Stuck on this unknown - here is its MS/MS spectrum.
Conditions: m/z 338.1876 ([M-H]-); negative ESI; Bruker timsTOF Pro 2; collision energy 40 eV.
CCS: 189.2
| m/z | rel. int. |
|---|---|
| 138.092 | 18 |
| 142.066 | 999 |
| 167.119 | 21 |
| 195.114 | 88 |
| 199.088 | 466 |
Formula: C20H25N3O2
Smiles: CC(C)C1NCCC1C(=O)NCC(=O)Nc1cccc2ccccc12
